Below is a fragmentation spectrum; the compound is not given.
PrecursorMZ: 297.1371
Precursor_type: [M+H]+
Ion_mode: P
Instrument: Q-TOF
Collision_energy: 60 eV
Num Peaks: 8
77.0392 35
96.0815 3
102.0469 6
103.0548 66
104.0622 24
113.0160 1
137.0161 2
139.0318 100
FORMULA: C15H21ClN2O2
SMILES: Cc1cccc(Cl)c1CN1CCCC(O)(CC(N)=O)C1
NAME: 2-{1-[(2-chloro-6-methylphenyl)methyl]-3-hydroxypiperidin-3-yl}acetamide
